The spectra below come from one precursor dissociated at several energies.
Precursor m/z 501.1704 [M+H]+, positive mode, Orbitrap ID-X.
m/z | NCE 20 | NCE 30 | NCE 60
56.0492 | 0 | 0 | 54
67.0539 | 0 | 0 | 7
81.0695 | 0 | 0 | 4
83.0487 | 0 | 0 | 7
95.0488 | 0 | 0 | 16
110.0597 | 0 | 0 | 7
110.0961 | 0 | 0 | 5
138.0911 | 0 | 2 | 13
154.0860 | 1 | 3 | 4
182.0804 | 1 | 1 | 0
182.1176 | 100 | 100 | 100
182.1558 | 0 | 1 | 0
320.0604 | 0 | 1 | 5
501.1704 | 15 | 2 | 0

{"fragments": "182.1176 C10H16NO2+, 138.0911 C8H12NO+, 95.0488 C6H7O+, 56.0492 C3H6N+", "formula": "C25H26ClFN4O4", "class": "Organoheterocyclic compounds > Diazanaphthalenes > Benzodiazines", "name": "Simotinib", "smiles": "COc1cc2ncnc(Nc3ccc(F)c(Cl)c3)c2cc1OCCN1CC2(CC2)C2(C1)OCCO2"}
